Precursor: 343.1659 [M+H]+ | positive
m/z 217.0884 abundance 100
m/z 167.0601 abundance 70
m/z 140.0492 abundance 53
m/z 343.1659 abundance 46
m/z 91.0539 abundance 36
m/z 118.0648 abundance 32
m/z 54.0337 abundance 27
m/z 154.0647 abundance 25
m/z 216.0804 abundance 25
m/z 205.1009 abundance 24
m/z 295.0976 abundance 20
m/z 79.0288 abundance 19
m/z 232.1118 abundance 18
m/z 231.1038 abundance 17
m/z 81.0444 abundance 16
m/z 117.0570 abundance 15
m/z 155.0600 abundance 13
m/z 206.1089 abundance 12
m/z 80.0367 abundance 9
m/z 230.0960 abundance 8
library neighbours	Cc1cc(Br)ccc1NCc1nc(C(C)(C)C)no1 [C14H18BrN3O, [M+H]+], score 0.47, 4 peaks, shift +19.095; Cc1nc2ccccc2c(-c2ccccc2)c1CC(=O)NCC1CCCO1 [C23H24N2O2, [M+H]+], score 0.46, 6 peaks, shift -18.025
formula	C20H18N6
fragments	295.0976 C19H11N4+, 91.0539 C7H7+
smiles	Cc1ccc(-c2nc3c(N)nnc(N)c3nc2-c2ccc(C)cc2)cc1
instrument	Orbitrap ID-X
collision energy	NCE 75
